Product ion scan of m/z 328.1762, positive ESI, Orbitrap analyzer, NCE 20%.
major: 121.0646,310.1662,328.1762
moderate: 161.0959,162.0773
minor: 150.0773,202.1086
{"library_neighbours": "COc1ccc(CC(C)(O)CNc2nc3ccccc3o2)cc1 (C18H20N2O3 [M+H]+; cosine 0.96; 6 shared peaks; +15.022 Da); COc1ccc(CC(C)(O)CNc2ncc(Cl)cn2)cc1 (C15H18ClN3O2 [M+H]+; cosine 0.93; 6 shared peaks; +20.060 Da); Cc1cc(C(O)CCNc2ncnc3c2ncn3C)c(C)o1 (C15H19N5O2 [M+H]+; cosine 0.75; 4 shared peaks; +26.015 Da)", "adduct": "[M+H]+", "formula": "C17H21N5O2", "fragments": "310.1662 C17H20N5O+, 162.0773 C7H8N5+, 121.0646 C8H9O+", "diagnostic_ions": "121.0646 = methoxybenzyl", "smiles": "COc1ccc(CC(C)(O)CNc2ncnc3c2ncn3C)cc1"}
